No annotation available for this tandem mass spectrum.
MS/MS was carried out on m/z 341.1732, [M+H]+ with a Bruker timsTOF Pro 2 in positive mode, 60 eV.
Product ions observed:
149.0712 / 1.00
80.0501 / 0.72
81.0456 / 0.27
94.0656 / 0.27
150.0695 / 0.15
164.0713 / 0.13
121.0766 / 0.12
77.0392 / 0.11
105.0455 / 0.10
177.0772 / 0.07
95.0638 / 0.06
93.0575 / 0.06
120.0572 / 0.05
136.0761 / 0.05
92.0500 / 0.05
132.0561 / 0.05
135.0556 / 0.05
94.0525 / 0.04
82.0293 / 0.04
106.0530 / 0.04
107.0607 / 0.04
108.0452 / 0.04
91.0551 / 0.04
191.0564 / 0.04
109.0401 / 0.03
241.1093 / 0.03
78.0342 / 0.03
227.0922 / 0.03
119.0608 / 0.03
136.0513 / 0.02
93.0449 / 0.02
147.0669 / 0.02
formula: C17H20N6O2
groups: amide, pyridine, pyrazole
smiles: n1c(C2CC2)cc(C(=O)Nc2n[nH]c3cc(C)n(CC)c(=O)c23)n1C
